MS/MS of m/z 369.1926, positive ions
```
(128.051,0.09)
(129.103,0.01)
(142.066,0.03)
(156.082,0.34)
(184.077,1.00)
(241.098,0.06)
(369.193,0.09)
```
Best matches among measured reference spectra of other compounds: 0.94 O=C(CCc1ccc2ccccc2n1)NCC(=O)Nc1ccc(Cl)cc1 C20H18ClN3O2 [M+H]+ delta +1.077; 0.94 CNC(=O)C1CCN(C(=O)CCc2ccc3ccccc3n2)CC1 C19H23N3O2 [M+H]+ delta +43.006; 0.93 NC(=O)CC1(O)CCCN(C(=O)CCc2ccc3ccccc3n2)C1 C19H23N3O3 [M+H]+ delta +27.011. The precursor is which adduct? [M+H]+. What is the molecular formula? C20H24N4O3. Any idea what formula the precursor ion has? C20H25N4O3+. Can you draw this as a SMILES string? CNC(=O)C1CCCN1C(=O)CNC(=O)CCc1ccc2ccccc2n1. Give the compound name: N-methyl-1-{2-[3-(quinolin-2-yl)propanamido]acetyl}pyrrolidine-2-carboxamide. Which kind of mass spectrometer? Bruker timsTOF Pro 2. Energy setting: stepped 20/40/60 eV. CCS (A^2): 183.8.
